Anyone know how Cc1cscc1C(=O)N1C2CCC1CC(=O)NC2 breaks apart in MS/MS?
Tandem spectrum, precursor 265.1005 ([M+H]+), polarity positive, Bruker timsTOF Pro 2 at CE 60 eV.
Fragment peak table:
low abundance at m/z 77.0387.
less abundant at m/z 68.9798.
abundant at m/z 97.0113 125.0061.
